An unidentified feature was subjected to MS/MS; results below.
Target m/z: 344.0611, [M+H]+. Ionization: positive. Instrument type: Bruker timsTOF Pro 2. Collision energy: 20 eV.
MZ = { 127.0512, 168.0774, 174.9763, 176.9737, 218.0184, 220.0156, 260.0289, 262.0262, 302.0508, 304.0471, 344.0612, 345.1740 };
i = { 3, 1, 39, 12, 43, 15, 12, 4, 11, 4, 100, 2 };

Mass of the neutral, [M+H]+ basis: 344.0611 - 1.0073 = 343.0538 Da
Formula: C14H12ClF2N3O3, +0.9 ppm, RDBE 9 (one of 102 candidates at 10 ppm).
Peak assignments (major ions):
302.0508 C12H11ClF2N3O2+, loss of C2H2O
260.0289 C11H9ClF2NO2+, loss of C3H4N2O
218.0184 C9H7ClF2NO+, loss of C5H6N2O2
174.9763 C7H2ClF2O+, loss of C7H11N3O2
Fragment-to-structure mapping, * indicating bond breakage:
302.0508 *C(CN(*)C(=O)c1cc(F)c(Cl)cc1F)c1nnc(C)o1
260.0289 *C1CN(C(=O)c2cc(F)c(Cl)cc2F)CCO1
174.9763 *C(=O)c1cc(F)c(Cl)cc1F
Top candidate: 4-(4-chloro-2,5-difluorobenzoyl)-2-(5-methyl-1,3,4-oxadiazol-2-yl)morpholine, C14H12ClF2N3O3, SMILES Cc1nnc(C2CN(C(=O)c3cc(F)c(Cl)cc3F)CCO2)o1
